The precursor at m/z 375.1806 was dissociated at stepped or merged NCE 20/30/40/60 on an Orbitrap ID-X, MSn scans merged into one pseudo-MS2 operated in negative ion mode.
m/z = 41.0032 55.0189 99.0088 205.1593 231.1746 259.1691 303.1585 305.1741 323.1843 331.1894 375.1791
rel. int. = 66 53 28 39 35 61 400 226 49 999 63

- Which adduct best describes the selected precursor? [M-H]-
- State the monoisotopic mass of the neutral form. 376.1886
- Molecular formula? C21H28O6
- Product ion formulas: 331.1894 C20H27O4-; 305.1741 C18H25O4-; 303.1585 C18H23O4-
- Calc. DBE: 8
- Compound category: Organoheterocyclic compounds / Naphthopyrans
- Can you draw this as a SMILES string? CC12CCC3C(C)(C)C(O)CCC3(C)C1Cc1c(oc(C(=O)O)cc1=O)O2
